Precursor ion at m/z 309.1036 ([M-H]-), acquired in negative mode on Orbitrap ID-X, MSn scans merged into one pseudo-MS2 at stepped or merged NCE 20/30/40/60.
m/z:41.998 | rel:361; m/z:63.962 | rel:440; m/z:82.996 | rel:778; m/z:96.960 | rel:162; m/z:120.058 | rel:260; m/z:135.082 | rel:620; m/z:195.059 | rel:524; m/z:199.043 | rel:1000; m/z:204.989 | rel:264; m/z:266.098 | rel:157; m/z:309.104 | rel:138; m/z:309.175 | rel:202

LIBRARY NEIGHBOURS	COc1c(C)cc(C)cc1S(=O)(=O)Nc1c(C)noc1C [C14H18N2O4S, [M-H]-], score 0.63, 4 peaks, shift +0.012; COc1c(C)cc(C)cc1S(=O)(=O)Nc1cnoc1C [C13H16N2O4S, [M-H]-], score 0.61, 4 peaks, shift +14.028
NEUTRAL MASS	310.1100
FORMULA	C13H18N4O3S
SMILES	NC(=O)NC(=O)CCN1CCN(C(=O)c2ccsc2)CC1
NAME	{3-[4-(thiophene-3-carbonyl)piperazin-1-yl]propanoyl}urea
